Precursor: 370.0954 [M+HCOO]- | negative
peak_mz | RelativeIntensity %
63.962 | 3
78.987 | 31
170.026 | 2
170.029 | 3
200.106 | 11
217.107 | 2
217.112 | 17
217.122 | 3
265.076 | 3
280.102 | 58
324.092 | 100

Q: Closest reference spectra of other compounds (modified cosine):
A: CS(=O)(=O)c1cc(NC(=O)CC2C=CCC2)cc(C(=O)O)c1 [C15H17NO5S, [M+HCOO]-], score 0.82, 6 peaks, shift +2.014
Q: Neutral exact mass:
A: 325.0984
Q: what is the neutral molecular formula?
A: C15H19NO5S
Q: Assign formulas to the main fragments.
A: 324.092 C15H18NO5S-; 280.102 C14H18NO3S-; 217.112 C13H15NO2-; 78.987 CH3O2S-; 63.962 O2S-
Q: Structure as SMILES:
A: CC(CC(=O)Nc1cc(C(=O)O)cc(S(C)(=O)=O)c1)C1CC1
Q: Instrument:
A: Bruker timsTOF Pro 2
Q: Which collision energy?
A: 20/40/60 eV combined
Q: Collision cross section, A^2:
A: 188.1
